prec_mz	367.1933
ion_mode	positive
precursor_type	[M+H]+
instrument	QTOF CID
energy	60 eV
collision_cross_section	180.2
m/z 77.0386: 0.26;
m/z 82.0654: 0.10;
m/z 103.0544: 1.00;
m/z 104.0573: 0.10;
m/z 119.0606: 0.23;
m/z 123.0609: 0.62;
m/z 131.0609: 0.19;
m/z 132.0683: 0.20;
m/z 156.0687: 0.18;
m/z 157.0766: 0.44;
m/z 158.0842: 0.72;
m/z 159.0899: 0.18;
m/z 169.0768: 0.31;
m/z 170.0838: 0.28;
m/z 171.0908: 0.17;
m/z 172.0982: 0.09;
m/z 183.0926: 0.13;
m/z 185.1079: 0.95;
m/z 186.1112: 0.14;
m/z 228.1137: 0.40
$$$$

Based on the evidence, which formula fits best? C21H23FN4O. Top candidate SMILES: c1cccc2nc(C3CCN(C(=O)NC(C)c4ccc(F)cc4)CC3)[nH]c12.
